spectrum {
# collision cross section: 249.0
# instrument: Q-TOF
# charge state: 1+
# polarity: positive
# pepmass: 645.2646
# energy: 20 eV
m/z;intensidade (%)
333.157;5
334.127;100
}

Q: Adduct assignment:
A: [2M+Na]+
Q: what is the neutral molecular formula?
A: C15H21NO6
Q: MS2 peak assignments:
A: 334.127 C15H21NNaO6+
